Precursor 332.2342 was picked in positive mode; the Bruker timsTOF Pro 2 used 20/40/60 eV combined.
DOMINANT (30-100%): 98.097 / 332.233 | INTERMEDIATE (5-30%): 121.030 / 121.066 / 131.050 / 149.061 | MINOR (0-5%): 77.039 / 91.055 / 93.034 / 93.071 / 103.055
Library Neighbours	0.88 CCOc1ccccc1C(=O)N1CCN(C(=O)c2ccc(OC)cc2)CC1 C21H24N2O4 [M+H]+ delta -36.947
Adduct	[M+H]+
Formula	C19H29N3O2
Rdbe	7
Smiles	c1ccc(OCC)c(C(=O)N2CCN(CC3CCNCC3)CC2)c1
Name	1-(2-ethoxybenzoyl)-4-[(piperidin-4-yl)methyl]piperazine
